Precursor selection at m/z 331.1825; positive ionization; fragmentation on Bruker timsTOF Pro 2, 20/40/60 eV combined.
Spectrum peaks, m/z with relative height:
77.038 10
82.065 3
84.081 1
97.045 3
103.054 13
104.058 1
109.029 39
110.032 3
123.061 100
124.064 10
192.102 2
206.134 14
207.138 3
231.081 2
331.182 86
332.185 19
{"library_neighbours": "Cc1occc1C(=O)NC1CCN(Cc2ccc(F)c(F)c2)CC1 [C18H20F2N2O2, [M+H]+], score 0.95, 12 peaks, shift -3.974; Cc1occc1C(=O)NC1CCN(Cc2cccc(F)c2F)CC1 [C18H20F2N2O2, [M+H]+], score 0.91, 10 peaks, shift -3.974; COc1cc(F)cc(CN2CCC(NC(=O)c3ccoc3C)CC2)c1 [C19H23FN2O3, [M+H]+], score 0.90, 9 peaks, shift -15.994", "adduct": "[M+H]+", "neutral_mass": "330.1744", "candidate_formulas": "C17H28FO3P (-2.4 ppm), C19H23FN2O2 (+2.6 ppm), C18H28ClFO2 (-2.9 ppm), C9H27FN8S2 (-9.7 ppm); 39 CHNOPSFCl formulas within 10 ppm", "formula": "C19H23FN2O2", "smiles": "Cc1ccc(F)cc1CN1CCC(NC(=O)c2ccoc2C)CC1"}
